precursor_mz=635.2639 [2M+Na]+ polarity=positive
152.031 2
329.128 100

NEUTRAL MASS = 306.1380
FORMULA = C16H19FN2O3
FRAGMENTS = 329.128 C16H19FN2NaO3+
INSTRUMENT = Bruker timsTOF Pro 2
COLLISION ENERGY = 40 eV
CCS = 252.2
